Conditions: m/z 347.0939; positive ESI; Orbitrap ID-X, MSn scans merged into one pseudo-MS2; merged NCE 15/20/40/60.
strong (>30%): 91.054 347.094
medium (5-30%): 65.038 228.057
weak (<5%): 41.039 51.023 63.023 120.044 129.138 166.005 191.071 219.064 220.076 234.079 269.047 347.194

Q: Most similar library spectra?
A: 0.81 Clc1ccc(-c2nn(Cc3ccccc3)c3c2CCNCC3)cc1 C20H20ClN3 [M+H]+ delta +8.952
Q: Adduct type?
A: [M+H]+
Q: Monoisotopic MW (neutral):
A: 346.0873
Q: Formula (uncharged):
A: C21H15ClN2O
Q: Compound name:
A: 2-benzyl-3-(2-chlorophenyl)-4(3H)-quinazolinone
Q: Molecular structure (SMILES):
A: n1(-c2ccccc2Cl)c(Cc2ccccc2)nc2ccccc2c1=O
